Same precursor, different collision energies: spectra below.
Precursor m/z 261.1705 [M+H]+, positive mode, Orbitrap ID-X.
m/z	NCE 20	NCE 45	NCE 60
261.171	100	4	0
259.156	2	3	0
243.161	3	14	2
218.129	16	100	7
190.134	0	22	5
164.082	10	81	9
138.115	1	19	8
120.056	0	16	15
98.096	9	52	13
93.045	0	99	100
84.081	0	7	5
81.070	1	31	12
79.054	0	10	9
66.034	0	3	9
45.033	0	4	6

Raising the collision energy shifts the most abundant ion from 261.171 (C14H21N4O+) to 93.045 (C5H5N2+).
Q: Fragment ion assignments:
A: 243.161 C14H19N4+, 218.129 C12H16N3O+, 190.134 C11H16N3+, 164.082 C8H10N3O+, 138.115 C8H14N2+, 120.056 C6H6N3+, 98.096 C6H12N+, 93.045 C5H5N2+
Q: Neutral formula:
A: C14H20N4O
Q: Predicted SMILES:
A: Cc1nccc(C(=O)N2CCN3CCCCC3C2)n1
